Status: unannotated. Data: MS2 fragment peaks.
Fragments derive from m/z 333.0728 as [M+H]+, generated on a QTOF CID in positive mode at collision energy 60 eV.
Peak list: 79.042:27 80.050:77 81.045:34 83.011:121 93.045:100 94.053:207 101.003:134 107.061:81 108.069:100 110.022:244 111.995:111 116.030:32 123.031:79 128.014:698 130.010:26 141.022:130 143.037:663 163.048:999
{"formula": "C13H12ClF3N4O", "smiles": "CN(C(=O)Cc1ccn(CC(F)(F)F)n1)c1ccc(Cl)cn1", "name": "N-(5-chloropyridin-2-yl)-N-methyl-2-[1-(2,2,2-trifluoroethyl)-1H-pyrazol-3-yl]acetamide"}
